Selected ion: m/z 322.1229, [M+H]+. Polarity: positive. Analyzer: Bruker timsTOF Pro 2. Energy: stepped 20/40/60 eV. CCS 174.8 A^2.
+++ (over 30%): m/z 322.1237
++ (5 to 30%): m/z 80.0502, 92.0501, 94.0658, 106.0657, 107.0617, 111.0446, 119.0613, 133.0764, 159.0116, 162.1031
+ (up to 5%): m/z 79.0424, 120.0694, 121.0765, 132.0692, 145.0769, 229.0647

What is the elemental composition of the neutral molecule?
C15H19N3O3S
Calc. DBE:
8
Suggested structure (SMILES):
Cc1cc(S(=O)(=O)N2CCNCC2c2cccnc2)c(C)o1
